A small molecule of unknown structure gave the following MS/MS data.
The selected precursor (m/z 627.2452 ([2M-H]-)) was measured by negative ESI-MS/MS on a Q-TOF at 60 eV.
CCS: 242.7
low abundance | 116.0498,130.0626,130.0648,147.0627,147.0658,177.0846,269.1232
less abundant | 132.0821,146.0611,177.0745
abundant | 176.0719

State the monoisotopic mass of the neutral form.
314.1267
Fragment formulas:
176.0719 C10H10NO2-; 146.0611 C9H8NO-; 132.0821 C9H10N-
Fragment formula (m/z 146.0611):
C9H8NO-
Predicted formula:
C17H18N2O4
2D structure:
Cc1noc(C)c1CC(=O)N1CC(CC(=O)O)c2ccccc21
